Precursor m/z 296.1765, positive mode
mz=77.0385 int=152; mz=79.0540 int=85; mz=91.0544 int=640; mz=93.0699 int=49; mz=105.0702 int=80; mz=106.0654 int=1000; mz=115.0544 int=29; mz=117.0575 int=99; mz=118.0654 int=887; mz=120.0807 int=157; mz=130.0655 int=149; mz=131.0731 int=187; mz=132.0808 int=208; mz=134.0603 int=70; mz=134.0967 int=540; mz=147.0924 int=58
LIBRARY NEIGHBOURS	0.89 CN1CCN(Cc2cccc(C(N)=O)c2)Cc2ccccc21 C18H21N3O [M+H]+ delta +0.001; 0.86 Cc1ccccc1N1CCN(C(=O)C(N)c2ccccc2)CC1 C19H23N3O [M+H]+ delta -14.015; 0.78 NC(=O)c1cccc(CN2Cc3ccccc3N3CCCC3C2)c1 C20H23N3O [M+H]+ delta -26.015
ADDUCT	[M+H]+
NEUTRAL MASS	295.1685
CANDIDATE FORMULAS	C18H21N3O (+2.6 ppm), C16H26NO2P (-3.0 ppm), C10H25N5O3S (+4.8 ppm), C13H21F4N3 (+7.0 ppm), C15H25N3OS (-8.8 ppm); 14 CHNOPSFCl formulas within 10 ppm
FORMULA	C18H21N3O
FRAGMENTS	118.0654 C8H8N+, 106.0654 C7H8N+, 91.0544 C7H7+
SMILES	CN1CCN(Cc2ccc(C(N)=O)cc2)Cc2ccccc21
INSTRUMENT	Bruker timsTOF Pro 2
COLLISION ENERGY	60 eV
CCS	175.0
